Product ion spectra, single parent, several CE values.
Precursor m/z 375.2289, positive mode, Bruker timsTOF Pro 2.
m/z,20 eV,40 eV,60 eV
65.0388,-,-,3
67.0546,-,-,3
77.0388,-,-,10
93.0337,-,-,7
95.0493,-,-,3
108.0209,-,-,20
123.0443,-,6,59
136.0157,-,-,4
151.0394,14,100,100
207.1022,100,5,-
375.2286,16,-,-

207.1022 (C12H15O3+) is most intense at low collision energy but is overtaken by 151.0394 (C8H7O3+) at high collision energy.
1. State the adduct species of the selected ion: [M+H]+
2. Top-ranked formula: C21H30N2O4
3. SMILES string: COc1cc(C(=O)N2CCCN(C(=O)C3CC3)CC2)ccc1OCC(C)C
4. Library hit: 1-cyclopropanecarbonyl-4-[3-methoxy-4-(2-methylpropoxy)benzoyl]-1,4-diazepane
